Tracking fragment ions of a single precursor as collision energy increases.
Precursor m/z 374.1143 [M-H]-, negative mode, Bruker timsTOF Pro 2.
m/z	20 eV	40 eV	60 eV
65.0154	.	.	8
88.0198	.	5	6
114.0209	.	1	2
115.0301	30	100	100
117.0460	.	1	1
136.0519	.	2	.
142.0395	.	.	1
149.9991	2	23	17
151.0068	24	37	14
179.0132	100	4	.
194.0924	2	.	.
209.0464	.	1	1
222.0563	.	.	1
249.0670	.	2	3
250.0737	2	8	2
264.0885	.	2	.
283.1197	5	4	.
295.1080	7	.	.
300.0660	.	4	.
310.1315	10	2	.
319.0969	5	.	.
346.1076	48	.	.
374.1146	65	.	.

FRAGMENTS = 179.0132 C7H4ClN4-
FORMULA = C16H18ClN7O2
SMILES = COCCn1nc(C)c(NC(=O)c2ccc(-n3cnnn3)cc2Cl)c1C
